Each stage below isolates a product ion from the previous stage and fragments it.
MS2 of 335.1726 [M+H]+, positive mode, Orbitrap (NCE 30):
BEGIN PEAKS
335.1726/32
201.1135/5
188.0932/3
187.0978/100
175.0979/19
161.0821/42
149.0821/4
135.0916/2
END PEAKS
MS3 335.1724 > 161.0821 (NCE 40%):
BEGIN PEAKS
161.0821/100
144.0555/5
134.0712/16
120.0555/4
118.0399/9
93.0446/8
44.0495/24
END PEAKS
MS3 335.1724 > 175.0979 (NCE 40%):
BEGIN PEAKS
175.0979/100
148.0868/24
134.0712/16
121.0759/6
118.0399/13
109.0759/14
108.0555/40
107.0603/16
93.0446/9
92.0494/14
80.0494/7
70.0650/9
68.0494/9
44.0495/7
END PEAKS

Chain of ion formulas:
C17H19N8+ -(C9H10N4)-> C8H9N4+
C17H19N8+ -(C8H8N4)-> C9H11N4+
FORMULA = C17H18N8
SMILES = c1cnn2c(N3CCN(c4ncnc5cc[nH]c45)CC3)cc(C)nc12
NAME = 1-{5-methylpyrazolo[1,5-a]pyrimidin-7-yl}-4-{5H-pyrrolo[3,2-d]pyrimidin-4-yl}piperazine
